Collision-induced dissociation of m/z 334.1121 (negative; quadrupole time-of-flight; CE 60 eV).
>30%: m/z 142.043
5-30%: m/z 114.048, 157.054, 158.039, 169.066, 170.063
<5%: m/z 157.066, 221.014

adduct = [M-H]-
formula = C17H21NO4S
smiles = COc1ccc(S(=O)(=O)NC2CCCCC2O)c2ccccc12
